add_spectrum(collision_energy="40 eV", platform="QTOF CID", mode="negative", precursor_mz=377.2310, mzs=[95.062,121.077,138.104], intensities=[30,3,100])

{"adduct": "[M+HCOO]-", "formula": "C17H28N6O", "smiles": "CCc1nn(C)c(CC)c1CNC(=O)NC(C)Cc1cc(C)[nH]n1"}
